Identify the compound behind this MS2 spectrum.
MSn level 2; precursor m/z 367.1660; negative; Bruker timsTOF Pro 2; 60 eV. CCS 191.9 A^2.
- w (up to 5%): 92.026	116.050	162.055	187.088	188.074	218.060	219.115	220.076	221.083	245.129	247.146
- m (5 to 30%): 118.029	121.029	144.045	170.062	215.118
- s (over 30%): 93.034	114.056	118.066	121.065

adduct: [M-H]-
precursor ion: C21H23N2O4-
formula: C21H24N2O4
name: 1-(2-hydroxybenzoyl)-N-{[4-(methoxymethyl)phenyl]methyl}pyrrolidine-2-carboxamide
smiles: c1cccc(O)c1C(=O)N1CCCC1C(=O)NCc1ccc(COC)cc1
